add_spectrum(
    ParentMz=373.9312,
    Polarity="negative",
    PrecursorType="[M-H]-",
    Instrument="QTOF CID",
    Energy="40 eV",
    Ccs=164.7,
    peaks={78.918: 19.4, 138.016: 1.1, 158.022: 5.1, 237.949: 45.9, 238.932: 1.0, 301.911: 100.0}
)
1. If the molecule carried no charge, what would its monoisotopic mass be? 374.9388
2. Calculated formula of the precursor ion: C10H8BrF3NO4S-
3. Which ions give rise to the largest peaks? 301.911 C7H4BrF3NO2S-; 78.918 Br-
4. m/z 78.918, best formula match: Br-
5. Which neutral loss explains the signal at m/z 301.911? C3H4O2
6. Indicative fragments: 78.918 = bromide
7. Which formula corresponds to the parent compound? C10H9BrF3NO4S
8. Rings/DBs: 5
9. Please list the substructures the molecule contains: carboxylic acid; sulfonamide; benzene ring; trifluoromethyl; aryl bromide
10. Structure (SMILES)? O=C(O)CCNS(=O)(=O)c1cc(Br)cc(C(F)(F)F)c1
